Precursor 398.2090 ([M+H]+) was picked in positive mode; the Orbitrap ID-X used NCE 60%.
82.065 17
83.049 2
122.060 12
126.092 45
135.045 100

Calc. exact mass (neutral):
397.2002
Best-fit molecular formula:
C22H27N3O4
Substructure-indicative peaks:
135.045 = methylenedioxybenzyl or methoxybenzoyl
Compound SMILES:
Cc1cc(C)c(C(=O)N2CCC(CC(=O)NCc3ccc4c(c3)OCO4)CC2)[nH]1
Name:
N-[(2H-1,3-BENZODIOXOL-5-YL)METHYL]-2-[1-(3,5-DIMETHYL-1H-PYRROLE-2-CARBONYL)PIPERIDIN-4-YL]ACETAMIDE
